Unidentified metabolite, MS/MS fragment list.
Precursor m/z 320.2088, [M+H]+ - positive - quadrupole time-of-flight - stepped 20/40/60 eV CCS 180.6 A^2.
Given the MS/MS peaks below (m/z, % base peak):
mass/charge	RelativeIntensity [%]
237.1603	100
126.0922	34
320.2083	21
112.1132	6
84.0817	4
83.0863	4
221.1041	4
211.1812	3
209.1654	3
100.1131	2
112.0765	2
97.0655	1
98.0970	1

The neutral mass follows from [M+H]+ as 320.2088 - 1.0073 = 319.2015 Da.
Accurate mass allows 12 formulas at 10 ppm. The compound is C16H25N5O2 (+2.2 ppm, 7 rings plus double bonds).
Interpreting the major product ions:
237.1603 C13H21N2O2+, loss of C3H5N3
221.1041 C10H13N4O2+, loss of C6H13N
211.1812 C12H23N2O+, loss of C4H3N3O
126.0922 C7H12NO+, loss of C9H14N4O
112.1132 C7H14N+, loss of C9H12N4O2
84.0817 C5H10N+, loss of C11H16N4O2; tetrahydropyridinium (piperidine type)
83.0863 C6H11+, loss of C10H15N5O2
These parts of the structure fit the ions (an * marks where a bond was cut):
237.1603 *C(=O)N1CCCC(C(=O)N2CCC(C)CC2)C1
221.1041 *C(=O)C1CCCN(C(=O)Nc2cn[nH]c2)C1
211.1812 *N1CCCC(C(=O)N2CCC(C)CC2)C1
126.0922 *C(=O)N1CCC(C)CC1
Identified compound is 3-(4-methylpiperidine-1-carbonyl)-N-(1H-pyrazol-4-yl)piperidine-1-carboxamide; C16H25N5O2; CC1CCN(C(=O)C2CCCN(C(=O)Nc3cn[nH]c3)C2)CC1
